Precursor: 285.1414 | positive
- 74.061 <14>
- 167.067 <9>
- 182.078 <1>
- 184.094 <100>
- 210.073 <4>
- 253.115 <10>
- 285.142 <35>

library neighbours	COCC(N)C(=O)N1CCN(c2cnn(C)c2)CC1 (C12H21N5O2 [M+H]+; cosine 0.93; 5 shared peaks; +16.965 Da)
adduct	[M+H]+
candidate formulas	C14H18F2N2O2 (+1.7 ppm), C9H19ClF2N6 (+4.7 ppm), C17H17FN2O (+5.7 ppm), C8H21ClN6O3 (-7.9 ppm); 22 CHNOPSFCl formulas within 10 ppm
formula	C14H18F2N2O2
smiles	COCC(N)C(=O)N1CCc2c(F)cc(F)cc2C1C
instrument	Bruker timsTOF Pro 2
collision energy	20 eV
ccs	167.5
